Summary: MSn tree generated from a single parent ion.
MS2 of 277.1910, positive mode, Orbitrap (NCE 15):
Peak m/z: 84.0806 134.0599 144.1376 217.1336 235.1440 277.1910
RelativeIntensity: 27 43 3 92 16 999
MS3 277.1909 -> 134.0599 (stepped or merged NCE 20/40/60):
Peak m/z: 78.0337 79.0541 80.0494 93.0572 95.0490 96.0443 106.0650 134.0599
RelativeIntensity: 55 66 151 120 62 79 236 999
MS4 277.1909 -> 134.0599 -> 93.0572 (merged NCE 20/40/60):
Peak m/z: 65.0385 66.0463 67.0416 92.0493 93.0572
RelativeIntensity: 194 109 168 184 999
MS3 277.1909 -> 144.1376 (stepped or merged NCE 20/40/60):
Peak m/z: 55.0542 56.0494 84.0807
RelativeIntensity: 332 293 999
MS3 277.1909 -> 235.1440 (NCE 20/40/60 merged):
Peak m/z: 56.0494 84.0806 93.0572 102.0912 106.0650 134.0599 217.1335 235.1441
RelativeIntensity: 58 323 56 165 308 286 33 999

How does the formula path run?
C16H25N2O2+ -(C8H17NO)-> C8H8NO+ -(C2HO)-> C6H7N+
C16H25N2O2+ -(C8H7NO)-> C8H18NO+
C16H25N2O2+ -(C3H6)-> C13H19N2O2+
Question: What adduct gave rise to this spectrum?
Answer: [M+H]+
Question: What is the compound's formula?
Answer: C16H24N2O2
Question: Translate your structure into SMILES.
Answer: CC(C)OC1CCN(C(=O)CCc2cccnc2)CC1
